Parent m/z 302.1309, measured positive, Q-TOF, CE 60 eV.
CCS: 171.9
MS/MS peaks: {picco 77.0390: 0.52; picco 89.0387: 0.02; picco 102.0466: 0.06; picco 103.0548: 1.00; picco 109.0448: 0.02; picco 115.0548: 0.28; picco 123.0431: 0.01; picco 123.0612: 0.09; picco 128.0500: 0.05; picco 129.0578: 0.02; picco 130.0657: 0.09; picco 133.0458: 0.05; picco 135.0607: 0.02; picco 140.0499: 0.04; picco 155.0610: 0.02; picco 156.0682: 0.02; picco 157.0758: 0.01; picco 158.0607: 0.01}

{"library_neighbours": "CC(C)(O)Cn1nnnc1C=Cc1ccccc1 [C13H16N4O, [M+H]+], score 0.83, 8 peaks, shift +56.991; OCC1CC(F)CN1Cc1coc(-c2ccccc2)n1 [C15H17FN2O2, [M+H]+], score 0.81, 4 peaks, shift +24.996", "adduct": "[M+H]+", "neutral_mass": "301.1227", "formula": "C16H16FN3O2", "fragments": "123.0612 C8H8F+, 77.0390 C6H5+", "diagnostic_ions": "77.0390 = phenyl", "smiles": "CCCc1nc(-c2noc(C(F)Cc3ccccc3)n2)co1"}
